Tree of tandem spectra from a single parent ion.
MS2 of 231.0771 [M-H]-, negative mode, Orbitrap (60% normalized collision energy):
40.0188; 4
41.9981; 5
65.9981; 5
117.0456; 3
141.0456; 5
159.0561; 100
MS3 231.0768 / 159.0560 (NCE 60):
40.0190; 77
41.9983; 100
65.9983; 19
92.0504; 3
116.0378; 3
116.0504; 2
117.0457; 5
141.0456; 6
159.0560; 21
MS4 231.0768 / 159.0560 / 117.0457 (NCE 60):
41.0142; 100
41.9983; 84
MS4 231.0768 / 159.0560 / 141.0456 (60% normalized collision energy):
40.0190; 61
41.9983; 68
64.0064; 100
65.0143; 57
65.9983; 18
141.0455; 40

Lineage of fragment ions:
C12H11N2O3-, minus C3H4O2 gives C9H7N2O-, minus C2H2O gives C7H5N2-
C12H11N2O3-, minus C3H4O2 gives C9H7N2O-, minus H2O gives C9H5N2-
So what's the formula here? C12H12N2O3
Any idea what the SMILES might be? Cc1nc2ccccc2c(=O)n1CCC(=O)O
Record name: 3-(2-METHYL-4-OXO-4H-QUINAZOLIN-3-YL)-PROPIONIC ACID
